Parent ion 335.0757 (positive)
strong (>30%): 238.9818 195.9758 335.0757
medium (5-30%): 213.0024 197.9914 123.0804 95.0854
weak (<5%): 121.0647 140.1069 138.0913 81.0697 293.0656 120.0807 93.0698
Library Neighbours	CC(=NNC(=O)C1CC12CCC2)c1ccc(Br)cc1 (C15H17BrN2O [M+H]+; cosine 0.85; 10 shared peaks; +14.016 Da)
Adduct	[M+H]+
Formula	C16H19BrN2O
Fragments	238.9818 C9H8BrN2O+, 213.0024 C8H10BrN2+, 197.9914 C8H9BrN+, 195.9758 C8H7BrN+, 123.0804 C8H11O+
Smiles	C(C)(=NNC(=O)C1C2CCCCC21)c1ccc(Br)cc1
Name	N'-[(1E)-1-(4-bromophenyl)ethylidene]bicyclo[4.1.0]heptane-7-carbohydrazide
Instrument	Orbitrap ID-X
Collision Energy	30% (normalized)
